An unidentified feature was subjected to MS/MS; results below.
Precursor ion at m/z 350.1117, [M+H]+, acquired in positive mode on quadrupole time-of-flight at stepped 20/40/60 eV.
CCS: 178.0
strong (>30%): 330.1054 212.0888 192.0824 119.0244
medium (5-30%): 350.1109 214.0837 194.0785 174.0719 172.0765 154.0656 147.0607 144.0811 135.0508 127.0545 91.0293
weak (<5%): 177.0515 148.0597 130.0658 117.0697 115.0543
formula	C17H14F3N3O2
groups	amide, alcohol, nitrile, benzene ring, pyrrolidine, trifluoromethyl
smiles	N#Cc1c[nH]c(C(=O)N2CC(O)CC2c2ccccc2C(F)(F)F)c1
